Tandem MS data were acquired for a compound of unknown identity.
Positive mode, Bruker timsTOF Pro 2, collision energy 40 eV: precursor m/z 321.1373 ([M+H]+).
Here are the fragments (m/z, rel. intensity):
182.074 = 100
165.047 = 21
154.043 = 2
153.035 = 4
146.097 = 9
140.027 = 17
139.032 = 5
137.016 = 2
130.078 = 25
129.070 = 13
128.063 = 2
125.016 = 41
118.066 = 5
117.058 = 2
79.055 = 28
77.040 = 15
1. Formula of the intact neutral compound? C17H21ClN2O2
2. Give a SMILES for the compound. c1cccc(Cl)c1C1(CNC(=O)NC2C=CC(CO)C2)CC1
